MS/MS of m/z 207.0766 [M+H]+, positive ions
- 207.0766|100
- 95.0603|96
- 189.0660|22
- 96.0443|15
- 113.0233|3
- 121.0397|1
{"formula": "C10H10N2O3", "rdbe": "7", "smiles": "O=C(O)C1CC1C(=O)Nc1ccncc1", "instrument": "Orbitrap ID-X", "collision_energy": "20% (normalized)"}
